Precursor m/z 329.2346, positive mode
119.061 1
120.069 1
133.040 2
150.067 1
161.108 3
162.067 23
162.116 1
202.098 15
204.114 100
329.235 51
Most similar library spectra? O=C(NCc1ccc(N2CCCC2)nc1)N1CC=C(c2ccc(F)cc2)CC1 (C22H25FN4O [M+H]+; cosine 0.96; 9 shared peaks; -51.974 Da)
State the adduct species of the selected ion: [M+H]+
Monoisotopic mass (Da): 328.2263
Formula: C19H28N4O
Give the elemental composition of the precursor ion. C19H29N4O+
Which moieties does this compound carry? urea, pyridine, pyrrolidine
Give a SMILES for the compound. O=C(NCc1ccc(N2CCCC2)nc1)N(C1CCCC1)C1CC1
Instrument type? Bruker timsTOF Pro 2
Which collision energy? 20/40/60 eV combined
Collision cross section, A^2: 190.7
